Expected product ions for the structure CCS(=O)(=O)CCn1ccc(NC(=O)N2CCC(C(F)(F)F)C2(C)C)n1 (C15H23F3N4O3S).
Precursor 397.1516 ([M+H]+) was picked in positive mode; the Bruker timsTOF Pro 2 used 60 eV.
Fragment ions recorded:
                     mz    Relative intensity %              assignment
=======================================================================
                93.0010                      23                C2H5O2S+
               109.0280                      22
               109.0453                      14
               110.0353                      16                C4H4N3O+
               111.0609                      27                  C7H8F+
               121.0324                      21
               128.0875                     100                C7H11FN+
               152.0688                      24                C6H9F3N+
CCS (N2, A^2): 188.0
